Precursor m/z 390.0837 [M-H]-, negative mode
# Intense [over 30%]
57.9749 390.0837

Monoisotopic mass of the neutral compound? 391.0925. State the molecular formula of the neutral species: C20H17N5S2. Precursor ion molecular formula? C20H16N5S2-. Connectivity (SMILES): S=c1nc2[nH]c(N(Cc3ccccc3)Cc3ccccc3)ncc-2c(=S)[nH]1. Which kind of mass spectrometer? Orbitrap ID-X. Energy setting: stepped or merged NCE 20/45/60.
